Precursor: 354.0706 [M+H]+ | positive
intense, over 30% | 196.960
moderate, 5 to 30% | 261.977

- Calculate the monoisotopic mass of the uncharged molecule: 353.0627
- Formula: C16H20BrNO3
- Identify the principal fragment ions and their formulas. 196.960 C8H6BrO+
- 2D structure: Cc1c(Br)cccc1C(=O)N1CCCC(CCC(=O)O)C1
- Name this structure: 3-[1-(3-bromo-2-methylbenzoyl)piperidin-3-yl]propanoic acid
- Instrument: Bruker timsTOF Pro 2
- Which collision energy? 40 eV
- CCS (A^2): 190.0
